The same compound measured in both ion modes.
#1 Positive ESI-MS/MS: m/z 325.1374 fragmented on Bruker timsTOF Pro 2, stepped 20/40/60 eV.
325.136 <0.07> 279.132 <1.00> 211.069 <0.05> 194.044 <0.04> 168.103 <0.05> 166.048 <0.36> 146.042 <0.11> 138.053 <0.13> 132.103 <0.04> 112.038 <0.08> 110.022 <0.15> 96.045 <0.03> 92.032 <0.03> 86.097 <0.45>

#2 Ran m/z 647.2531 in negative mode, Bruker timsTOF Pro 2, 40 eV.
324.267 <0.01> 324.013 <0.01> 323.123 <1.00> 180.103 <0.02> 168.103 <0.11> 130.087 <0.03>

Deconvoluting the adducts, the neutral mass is 324.1301 from 325.1374 as [M+H]+; 324.1302 from 647.2531 as [2M-H]-.
formula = C13H19F3N2O4
fragments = from the [M+H]+ precursor, 279.132 C12H18F3N2O2+; 166.048 C6H7F3NO+; 138.053 C5H7F3N+; 110.022 C3H3F3N+; 86.097 C5H12N+
smiles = CC(C)CC(NC(=O)C1CC(=O)N(CC(F)(F)F)C1)C(=O)O
